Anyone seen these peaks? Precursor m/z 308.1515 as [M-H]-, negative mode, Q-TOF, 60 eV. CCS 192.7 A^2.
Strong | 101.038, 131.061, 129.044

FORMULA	C17H19N5O
SMILES	Cn1ccnc1C1CCN(C(=O)Cc2n[nH]c3ccccc23)C1
